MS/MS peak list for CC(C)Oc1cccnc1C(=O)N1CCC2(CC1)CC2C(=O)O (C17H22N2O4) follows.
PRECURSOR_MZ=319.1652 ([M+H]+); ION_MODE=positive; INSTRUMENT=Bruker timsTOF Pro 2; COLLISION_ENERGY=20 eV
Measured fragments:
121.0654; I=141 "C8H9O+"
122.0242; I=61 "C6H4NO2+"
138.0918; I=90 "C8H12NO+"
139.0510; I=234
146.0606; I=24 "C9H8NO+"
151.0507; I=239 "C7H7N2O2+"
156.1024; I=21 "C8H14NO2+"
158.0609; I=141 "C10H8NO+"
164.0715; I=105 "C9H10NO2+"
259.1083; I=999 "C14H15N2O3+"
277.1190; I=645 "C14H17N2O4+"
301.1551; I=452 "C17H21N2O3+"
319.1657; I=893 "C17H23N2O4+"
